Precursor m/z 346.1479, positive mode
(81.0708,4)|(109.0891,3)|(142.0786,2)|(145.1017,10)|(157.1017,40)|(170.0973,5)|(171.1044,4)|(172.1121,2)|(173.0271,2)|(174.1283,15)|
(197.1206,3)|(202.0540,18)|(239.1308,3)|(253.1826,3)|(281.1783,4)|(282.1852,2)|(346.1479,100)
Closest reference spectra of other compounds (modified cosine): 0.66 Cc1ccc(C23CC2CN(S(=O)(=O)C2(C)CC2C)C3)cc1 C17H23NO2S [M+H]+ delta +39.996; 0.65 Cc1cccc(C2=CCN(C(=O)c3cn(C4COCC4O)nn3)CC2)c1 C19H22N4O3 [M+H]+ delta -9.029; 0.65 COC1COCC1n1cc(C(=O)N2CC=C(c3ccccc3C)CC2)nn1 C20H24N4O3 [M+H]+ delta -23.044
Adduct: [M+H]+
From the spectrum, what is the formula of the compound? C19H23NO3S
MS2 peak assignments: 202.0540 C8H12NO3S+, 174.1283 C12H16N+, 157.1017 C12H13+
Please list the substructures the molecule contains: amide; sulfone; benzene ring
Structure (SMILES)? Cc1cccc(C2=CCN(C(=O)C3CC4(C3)CS(=O)(=O)C4)CC2)c1
Instrument: Bruker timsTOF Pro 2
CE: 20 eV
CCS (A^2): 196.0
